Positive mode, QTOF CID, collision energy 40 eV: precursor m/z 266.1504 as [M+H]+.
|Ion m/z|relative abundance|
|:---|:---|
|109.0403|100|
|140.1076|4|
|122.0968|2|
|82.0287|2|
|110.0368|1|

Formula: C13H19N3O3
Fragments: 140.1076 C8H14NO+, 109.0403 C5H5N2O+
Rdbe: 6
Smiles: Cn1cc(C(=O)N2CCCCC2CCC(=O)O)cn1
